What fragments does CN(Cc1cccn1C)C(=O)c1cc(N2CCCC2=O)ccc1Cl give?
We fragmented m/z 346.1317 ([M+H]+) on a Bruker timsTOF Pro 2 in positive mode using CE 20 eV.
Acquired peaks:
[94.066 1.000 C6H8N+ / 222.032 0.318 C11H9ClNO2+ / 265.074 0.097 C13H14ClN2O2+]
Collision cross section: 180.9
